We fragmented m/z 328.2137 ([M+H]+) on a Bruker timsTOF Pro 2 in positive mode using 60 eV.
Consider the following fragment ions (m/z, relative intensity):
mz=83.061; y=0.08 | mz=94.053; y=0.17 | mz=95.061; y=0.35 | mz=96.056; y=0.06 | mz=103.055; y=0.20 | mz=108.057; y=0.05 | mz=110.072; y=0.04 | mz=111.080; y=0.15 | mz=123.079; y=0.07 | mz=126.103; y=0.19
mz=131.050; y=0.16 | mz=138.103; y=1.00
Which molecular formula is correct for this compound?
C18H25N5O
Give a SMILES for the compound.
CN(C)c1ncc(CN2CCNC(=O)CC2c2ccccc2)n1C
